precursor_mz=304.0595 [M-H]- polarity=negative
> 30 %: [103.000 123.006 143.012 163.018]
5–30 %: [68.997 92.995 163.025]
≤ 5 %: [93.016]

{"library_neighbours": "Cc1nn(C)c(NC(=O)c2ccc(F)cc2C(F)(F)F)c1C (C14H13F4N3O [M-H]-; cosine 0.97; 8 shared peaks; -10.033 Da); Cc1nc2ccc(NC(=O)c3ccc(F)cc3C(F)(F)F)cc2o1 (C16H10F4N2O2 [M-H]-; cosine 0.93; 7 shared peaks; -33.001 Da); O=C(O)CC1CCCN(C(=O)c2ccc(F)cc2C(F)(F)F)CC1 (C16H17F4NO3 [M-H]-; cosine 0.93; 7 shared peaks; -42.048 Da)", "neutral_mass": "305.0675", "formula": "C13H11F4NO3", "fragments": "163.018 C7H3F4-; 143.012 C7H2F3-; 123.006 C7HF2-; 68.997 CF3-", "groups": "carboxylic acid, amide, benzene ring, pyrrolidine, trifluoromethyl, aryl fluoride", "smiles": "O=C(O)C1CCN(C(=O)c2ccc(F)cc2C(F)(F)F)C1", "instrument": "Bruker timsTOF Pro 2", "collision_energy": "60 eV", "ccs": "161.5"}
